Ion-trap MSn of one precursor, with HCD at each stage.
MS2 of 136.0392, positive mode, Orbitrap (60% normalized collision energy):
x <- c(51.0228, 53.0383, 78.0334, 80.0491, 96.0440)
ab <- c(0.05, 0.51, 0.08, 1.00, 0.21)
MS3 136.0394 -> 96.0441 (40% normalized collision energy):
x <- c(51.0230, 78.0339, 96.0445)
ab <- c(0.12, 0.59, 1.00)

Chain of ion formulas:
C7H6NO2+ -(C2O)-> C5H6NO+
{"adduct": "[M+H-H2O]+", "formula": "C7H7NO3", "smiles": "O=C(O)Cn1ccccc1=O"}
